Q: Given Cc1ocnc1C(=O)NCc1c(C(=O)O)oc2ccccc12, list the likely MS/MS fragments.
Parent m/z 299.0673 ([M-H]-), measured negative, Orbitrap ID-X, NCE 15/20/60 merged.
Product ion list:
# Product m/z, int
255.0769, 100
117.0341, 21
174.0554, 15
41.9981, 11
227.0820, 7
82.0293, 7
299.0669, 4
172.0398, 4
52.0187, 3
119.0496, 2
146.0605, 2
